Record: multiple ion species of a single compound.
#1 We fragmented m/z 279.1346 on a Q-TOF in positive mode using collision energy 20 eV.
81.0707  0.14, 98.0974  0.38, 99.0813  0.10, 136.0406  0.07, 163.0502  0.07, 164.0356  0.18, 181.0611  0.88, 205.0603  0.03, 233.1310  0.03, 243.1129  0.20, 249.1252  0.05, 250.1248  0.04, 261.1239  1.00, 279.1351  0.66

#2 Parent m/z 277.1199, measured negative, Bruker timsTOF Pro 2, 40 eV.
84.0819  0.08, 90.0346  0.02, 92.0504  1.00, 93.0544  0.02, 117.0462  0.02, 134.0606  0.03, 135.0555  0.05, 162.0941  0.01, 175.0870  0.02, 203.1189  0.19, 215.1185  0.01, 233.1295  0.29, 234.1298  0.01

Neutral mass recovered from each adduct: 278.1273 from 279.1346 as [M+H]+; 278.1272 from 277.1199 as [M-H]-.
Q: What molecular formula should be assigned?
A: C14H18N2O4
Q: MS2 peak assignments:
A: from the [M-H]- precursor, 233.1295 C13H17N2O2-, 203.1189 C12H15N2O-, 135.0555 C7H7N2O-, 92.0504 C6H6N-, 84.0819 C5H10N-
Q: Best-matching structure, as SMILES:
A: Cc1nc(C(=O)NC2CCOC2(C)C)ccc1C(=O)O
Q: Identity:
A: 6-[(2,2-dimethyloxolan-3-yl)carbamoyl]-2-methylpyridine-3-carboxylic acid
